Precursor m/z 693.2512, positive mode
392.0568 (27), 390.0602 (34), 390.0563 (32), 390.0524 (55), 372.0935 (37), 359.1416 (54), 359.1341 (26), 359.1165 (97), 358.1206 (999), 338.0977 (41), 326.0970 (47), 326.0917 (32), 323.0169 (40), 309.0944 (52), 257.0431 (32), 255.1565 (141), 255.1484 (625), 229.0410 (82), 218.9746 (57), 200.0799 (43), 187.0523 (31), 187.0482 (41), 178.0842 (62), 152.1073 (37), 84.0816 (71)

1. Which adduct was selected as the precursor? [2M+Na]+
2. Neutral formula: C16H21N3O3S
3. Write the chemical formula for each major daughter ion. 84.0816 C5H10N+
4. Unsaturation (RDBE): 8
5. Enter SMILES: Cc1ccc2[nH]c(C(=O)N3CCCC3CS(N)(=O)=O)cc2c1C
6. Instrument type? Bruker timsTOF Pro 2
7. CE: 60 eV
8. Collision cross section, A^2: 247.9
